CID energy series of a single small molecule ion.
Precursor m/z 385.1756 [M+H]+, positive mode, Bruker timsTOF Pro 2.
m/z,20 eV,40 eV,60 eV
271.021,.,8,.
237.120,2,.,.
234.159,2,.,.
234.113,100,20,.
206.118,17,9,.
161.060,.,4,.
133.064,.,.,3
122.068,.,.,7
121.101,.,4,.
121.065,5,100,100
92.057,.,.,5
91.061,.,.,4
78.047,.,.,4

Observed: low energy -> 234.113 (C13H16NO3+) base peak; high energy -> 121.065 (C8H9O+) base peak.
1. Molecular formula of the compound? C21H24N2O5
2. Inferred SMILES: c1cc(OC)ccc1CC(=O)N(CC)CC(=O)Nc1ccc2c(c1)OCCO2
3. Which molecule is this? N-(2,3-dihydro-1,4-benzodioxin-6-yl)-2-[N-ethyl-2-(4-methoxyphenyl)acetamido]acetamide
